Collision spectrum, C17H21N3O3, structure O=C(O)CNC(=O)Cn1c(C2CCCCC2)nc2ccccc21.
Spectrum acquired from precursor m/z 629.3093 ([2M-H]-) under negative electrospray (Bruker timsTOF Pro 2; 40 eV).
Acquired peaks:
SMALL (up to 5%): 199.124 [C13H15N2-] / 239.119 [C15H15N2O-]
MEDIUM (5 to 30%): 213.140 [C14H17N2-] / 270.162 [C16H20N3O-]
LARGE (over 30%): 314.152 [C17H20N3O3-]
Collision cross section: 250.3
